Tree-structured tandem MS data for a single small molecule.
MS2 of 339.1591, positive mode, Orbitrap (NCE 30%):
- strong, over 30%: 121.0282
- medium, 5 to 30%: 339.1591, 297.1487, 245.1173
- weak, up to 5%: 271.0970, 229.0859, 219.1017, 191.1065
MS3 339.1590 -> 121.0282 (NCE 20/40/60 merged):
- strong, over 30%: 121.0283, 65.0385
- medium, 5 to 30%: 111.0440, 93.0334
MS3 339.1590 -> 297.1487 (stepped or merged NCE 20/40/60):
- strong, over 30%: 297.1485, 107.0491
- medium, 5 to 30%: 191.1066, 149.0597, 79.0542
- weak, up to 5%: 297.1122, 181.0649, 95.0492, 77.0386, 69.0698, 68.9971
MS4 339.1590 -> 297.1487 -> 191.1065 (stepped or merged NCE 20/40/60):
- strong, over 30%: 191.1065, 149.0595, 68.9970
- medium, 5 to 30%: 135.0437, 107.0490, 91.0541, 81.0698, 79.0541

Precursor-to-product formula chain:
C21H23O4+ -(C14H18O2)-> C7H5O2+
C21H23O4+ -(C2H2O)-> C19H21O3+ -(C7H6O)-> C12H15O2+
Question: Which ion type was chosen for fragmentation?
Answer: [M+H]+
Question: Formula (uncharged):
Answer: C21H22O4
Question: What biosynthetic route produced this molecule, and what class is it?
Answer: Shikimates and Phenylpropanoids > Flavonoids
Question: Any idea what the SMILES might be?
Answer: C=C(C)C(C)c1cc(C=CC(=O)c2ccc(O)cc2)c(OC)cc1O
Question: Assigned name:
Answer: Licochalcone E
Question: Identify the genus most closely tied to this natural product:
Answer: Glycyrrhiza
